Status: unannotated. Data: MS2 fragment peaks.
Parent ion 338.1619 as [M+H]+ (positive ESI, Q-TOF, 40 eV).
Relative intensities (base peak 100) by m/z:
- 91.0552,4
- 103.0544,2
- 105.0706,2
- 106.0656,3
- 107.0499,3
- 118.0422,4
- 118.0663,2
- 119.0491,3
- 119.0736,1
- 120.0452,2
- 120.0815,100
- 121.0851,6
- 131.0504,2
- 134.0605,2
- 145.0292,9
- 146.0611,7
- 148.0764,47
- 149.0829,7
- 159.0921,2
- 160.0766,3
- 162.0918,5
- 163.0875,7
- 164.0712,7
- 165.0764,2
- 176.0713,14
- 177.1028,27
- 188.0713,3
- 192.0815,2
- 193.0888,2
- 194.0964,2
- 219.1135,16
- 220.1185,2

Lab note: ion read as [M+H]+, so M = 338.1619 - 1.0073 = 337.1546 Da.
A 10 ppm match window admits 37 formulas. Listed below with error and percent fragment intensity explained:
C15H20FN5O3 -1.2 ppm, 99%
C18H19N5O2 +2.2 ppm, 100%
C15H23N5O2S -7.8 ppm, 99%
Result: C18H19N5O2 (+2.2 ppm, RDBE 12). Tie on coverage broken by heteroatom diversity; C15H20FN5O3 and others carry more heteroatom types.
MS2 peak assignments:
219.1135 C12H15N2O2+, loss of C6H5N3
177.1028 C10H13N2O+, loss of C8H7N3O
176.0713 C10H10NO2+, loss of C8H10N4
163.0875 C9H11N2O+, loss of C9H9N3O
162.0918 C10H12NO+, loss of C8H8N4O
148.0764 C9H10NO+, loss of C9H10N4O
146.0611 C9H8NO+, loss of C9H12N4O
120.0815 C8H10N+, loss of C10H10N4O2
118.0422 C6H4N3+, loss of C12H16N2O2
These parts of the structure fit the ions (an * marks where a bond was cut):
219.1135 *CC(=O)N(C)Cc1ccc(C(=O)NC)cc1
177.1028 *N(C)Cc1ccc(C(=O)NC)cc1
176.0713 *C(=O)c1ccc(CN(C)C(*)=O)cc1
162.0918 *CC(=O)N(C)Cc1ccc(*)cc1
With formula C18H19N5O2, the structure that explains the spectrum is CNC(=O)c1ccc(CN(C)C(=O)Cn2nnc3ccccc32)cc1.
